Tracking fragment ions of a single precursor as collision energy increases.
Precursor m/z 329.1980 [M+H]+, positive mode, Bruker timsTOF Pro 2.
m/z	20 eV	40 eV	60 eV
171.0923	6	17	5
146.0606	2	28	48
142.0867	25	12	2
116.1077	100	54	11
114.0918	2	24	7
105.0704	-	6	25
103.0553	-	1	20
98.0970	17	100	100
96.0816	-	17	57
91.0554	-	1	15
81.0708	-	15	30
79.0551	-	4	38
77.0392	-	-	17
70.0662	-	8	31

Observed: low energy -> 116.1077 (C6H14NO+) base peak; high energy -> 98.0970 (C6H12N+) base peak.
{"fragments": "171.0923 C11H11N2+, 146.0606 C9H8NO+, 142.0867 C7H12NO2+, 116.1077 C6H14NO+, 114.0918 C6H12NO+, 105.0704 C8H9+, 103.0553 C8H7+, 98.0970 C6H12N+", "formula": "C18H24N4O2", "smiles": "CC1CC(O)CCN1C(=O)NCc1cccc(Cn2cccn2)c1"}
